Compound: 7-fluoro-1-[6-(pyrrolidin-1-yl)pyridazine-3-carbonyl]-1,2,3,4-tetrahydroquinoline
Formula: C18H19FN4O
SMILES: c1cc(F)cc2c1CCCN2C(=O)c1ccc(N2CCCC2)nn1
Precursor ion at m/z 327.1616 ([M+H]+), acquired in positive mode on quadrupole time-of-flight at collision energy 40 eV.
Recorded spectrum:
77.0385 ... 5 (C6H5+); 78.0337 ... 4; 81.0445 ... 7 (C4H5N2+); 91.0544 ... 5 (C7H7+); 104.0495 ... 7 (C7H6N+); 120.0813 ... 67; 121.0800 ... 13; 131.0607 ... 20 (C8H7N2+); 148.0762 ... 74; 150.0356 ... 4 (C8H5FNO+); 176.0825 ... 100 (C9H10N3O+); 327.1615 ... 5 (C18H20FN4O+).
